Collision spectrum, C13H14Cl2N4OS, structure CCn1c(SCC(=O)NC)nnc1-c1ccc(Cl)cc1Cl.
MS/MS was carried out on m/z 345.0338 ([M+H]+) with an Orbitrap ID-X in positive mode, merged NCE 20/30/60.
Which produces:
44.049:26 87.001:35 136.007:45 170.976:116 171.972:409 172.956:279 198.982:148 213.993:36 226.977:80 228.939:25 245.965:42 257.965:172 273.997:20 285.960:44 313.991:999 345.034:549
